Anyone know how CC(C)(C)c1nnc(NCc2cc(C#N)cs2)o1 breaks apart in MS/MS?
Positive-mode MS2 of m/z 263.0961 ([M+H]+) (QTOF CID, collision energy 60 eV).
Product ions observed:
S > 30 %:
122.006 [C6H4NS+]
M 5–30 %:
94.995 [C5H3S+] / 78.034 / 81.988 [C4H2S+]
W ≤ 5 %:
95.991 / 68.980
Ion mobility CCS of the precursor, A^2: 166.8
